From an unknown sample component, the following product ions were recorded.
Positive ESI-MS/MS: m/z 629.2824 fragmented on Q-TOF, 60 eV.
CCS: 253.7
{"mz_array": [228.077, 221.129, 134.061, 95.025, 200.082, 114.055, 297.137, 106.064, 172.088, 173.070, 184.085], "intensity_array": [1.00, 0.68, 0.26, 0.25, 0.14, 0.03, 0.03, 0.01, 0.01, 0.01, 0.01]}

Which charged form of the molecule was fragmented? [2M+H]+. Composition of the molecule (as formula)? C16H18N4O3. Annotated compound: N-[4-methyl-3-(morpholine-4-carbonyl)phenyl]-1H-imidazole-5-carboxamide. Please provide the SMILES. Cc1ccc(NC(=O)c2cnc[nH]2)cc1C(=O)N1CCOCC1.
